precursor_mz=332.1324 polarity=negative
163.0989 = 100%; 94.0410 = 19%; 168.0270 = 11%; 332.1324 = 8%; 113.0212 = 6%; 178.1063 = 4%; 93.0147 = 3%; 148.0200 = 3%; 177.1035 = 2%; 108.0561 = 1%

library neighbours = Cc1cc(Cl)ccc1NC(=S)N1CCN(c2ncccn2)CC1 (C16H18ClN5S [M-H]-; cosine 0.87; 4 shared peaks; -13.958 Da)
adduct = [M-H]-
candidate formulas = C16H25F2NS2 (+0.1 ppm), C16H17F2N5O (-1.3 ppm), C8H18F3N7O4 (+7.3 ppm); 46 CHNOPSFCl formulas within 10 ppm
formula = C16H17F2N5O
fragments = 168.0270 C8H4F2NO-, 163.0989 C8H11N4-, 113.0212 C6H3F2-, 94.0410 C4H4N3-
name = N-[(2,5-difluorophenyl)methyl]-4-(pyridazin-3-yl)piperazine-1-carboxamide
smiles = N(Cc1cc(F)ccc1F)C(=O)N1CCN(c2cccnn2)CC1
instrument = Bruker timsTOF Pro 2
collision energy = 20/40/60 eV combined
ccs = 181.5
